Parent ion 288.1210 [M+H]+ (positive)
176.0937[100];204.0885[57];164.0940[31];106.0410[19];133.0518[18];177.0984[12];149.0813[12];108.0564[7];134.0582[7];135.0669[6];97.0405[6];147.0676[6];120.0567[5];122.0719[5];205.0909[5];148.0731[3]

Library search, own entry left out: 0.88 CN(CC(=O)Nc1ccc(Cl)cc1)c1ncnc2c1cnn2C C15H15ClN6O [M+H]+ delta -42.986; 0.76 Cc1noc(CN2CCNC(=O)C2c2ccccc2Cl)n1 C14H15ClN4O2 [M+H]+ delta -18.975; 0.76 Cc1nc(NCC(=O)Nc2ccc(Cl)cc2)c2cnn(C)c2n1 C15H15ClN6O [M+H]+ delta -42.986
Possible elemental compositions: C9H22FN3O2S2 (-0.1 ppm), C7H16F3N7S (-1.0 ppm), C12H13N7O2 (+2.3 ppm), C14H19F2NOS (-6.3 ppm); 32 CHNOPSFCl formulas within 10 ppm
Best-fit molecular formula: C12H13N7O2
Structure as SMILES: CN(C)c1ncnc2c1ncn2CC(=O)Nc1ccon1
Instrument: Bruker timsTOF Pro 2
Collision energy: 40 eV
Collision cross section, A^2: 164.8
